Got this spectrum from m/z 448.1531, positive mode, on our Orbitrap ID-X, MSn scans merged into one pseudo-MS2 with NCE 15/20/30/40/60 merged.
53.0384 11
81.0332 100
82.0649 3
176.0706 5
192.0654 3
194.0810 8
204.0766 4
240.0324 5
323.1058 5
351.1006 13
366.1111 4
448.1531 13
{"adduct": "[M+H]+", "formula": "C21H25N3O6S", "fragments": "366.1111 C16H20N3O5S+, 351.1006 C16H19N2O5S+, 323.1058 C15H19N2O4S+, 240.0324 C10H10NO4S+, 176.0706 C10H10NO2+, 81.0332 C5H5O+, 53.0384 C4H5+", "rdbe": "11", "groups": "amide; lactam; sulfonamide; benzene ring; piperidine; furan", "smiles": "CCC1Oc2ccc(S(=O)(=O)N3CCC(C(=O)NCc4ccco4)CC3)cc2NC1=O", "name": "1-[(2-ETHYL-3-OXO-3,4-DIHYDRO-2H-1,4-BENZOXAZIN-6-YL)SULFONYL]-N-[(FURAN-2-YL)METHYL]PIPERIDINE-4-CARBOXAMIDE"}
